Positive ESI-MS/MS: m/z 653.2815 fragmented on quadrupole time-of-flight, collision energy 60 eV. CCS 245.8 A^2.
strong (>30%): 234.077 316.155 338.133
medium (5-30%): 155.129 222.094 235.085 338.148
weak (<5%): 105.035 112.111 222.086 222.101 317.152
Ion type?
[2M+Na]+
Formula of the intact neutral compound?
C18H21NO4
Can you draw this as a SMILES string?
CN(C(=O)COc1ccc2ccc(=O)oc2c1)C1CCCCC1
